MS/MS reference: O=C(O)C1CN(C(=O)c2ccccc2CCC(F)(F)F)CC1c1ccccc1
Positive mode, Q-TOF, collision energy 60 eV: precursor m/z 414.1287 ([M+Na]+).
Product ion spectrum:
mz,intensity,formula
91.055,100,C7H7+
130.971,10,C5NaO3+
134.099,6,
132.969,5,
105.069,3,C8H9+
CCS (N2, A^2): 192.2
